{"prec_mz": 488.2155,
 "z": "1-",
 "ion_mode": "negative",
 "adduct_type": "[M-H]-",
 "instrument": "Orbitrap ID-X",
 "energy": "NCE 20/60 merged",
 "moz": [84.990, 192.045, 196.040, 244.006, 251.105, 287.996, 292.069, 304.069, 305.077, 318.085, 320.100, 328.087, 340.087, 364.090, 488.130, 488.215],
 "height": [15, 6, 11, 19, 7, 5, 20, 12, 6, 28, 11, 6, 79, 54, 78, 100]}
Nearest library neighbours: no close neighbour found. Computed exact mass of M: 489.2239. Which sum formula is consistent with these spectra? C26H30F3N3O3. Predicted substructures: carboxylic acid; aniline nitrogen; benzene ring; imidazole; trifluoromethyl. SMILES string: CC1CC(n2c(Nc3ccc(OC(F)(F)F)cc3)nc3cc(CCC(=O)O)ccc32)CC(C)(C)C1.
